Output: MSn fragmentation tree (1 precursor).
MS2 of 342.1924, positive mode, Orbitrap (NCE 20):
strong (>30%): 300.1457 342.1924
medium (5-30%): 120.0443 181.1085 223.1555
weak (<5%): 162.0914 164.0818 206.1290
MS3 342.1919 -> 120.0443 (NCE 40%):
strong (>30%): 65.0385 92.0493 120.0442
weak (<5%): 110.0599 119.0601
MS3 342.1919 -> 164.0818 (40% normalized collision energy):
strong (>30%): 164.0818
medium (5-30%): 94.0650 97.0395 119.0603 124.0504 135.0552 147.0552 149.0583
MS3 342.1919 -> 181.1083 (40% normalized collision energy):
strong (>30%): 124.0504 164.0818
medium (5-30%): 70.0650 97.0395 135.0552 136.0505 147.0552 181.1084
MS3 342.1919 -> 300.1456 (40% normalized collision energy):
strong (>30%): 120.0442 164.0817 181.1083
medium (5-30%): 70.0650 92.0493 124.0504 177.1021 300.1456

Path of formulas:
C18H24N5O2+ -(C11H18N4O)-> C7H6NO+
C18H24N5O2+ -(C10H14N2O)-> C8H10N3O+
C18H24N5O2+ -(C10H11NO)-> C8H13N4O+
C18H24N5O2+ -(C3H6)-> C15H18N5O2+
Adduct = [M+H]+
Formula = C18H23N5O2
Smiles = CCCOc1nccnc1N1CCC(NC(=O)Cc2cccnc2)C1
Name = N-[1-(3-PROPOXYPYRAZIN-2-YL)PYRROLIDIN-3-YL]-2-(PYRIDIN-3-YL)ACETAMIDE
